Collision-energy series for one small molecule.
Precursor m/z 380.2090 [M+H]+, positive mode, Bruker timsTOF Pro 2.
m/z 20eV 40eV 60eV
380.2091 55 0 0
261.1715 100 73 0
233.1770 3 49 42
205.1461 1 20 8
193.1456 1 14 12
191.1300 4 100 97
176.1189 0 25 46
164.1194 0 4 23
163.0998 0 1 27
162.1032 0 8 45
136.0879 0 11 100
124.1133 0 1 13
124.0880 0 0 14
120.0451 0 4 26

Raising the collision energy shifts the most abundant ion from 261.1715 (C14H21N4O+) to 136.0879 (C7H10N3+).
{"formula": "C21H25N5O2", "smiles": "CC(C)(Oc1ccc(C#N)cc1)C(=O)N1CCCC(c2n[nH]c(C3CC3)n2)C1"}
